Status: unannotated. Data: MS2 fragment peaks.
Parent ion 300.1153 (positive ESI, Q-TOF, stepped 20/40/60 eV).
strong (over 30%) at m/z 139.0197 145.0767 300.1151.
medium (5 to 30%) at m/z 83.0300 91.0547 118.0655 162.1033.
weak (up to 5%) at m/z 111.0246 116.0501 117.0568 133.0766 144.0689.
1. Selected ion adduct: [M+H]+
2. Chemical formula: C16H14FN3O2
3. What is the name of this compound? 2-fluoro-4-hydroxy-N-[(4-methyl-1H-1,3-benzodiazol-2-yl)methyl]benzamide
4. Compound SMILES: Cc1cccc2[nH]c(CNC(=O)c3ccc(O)cc3F)nc12
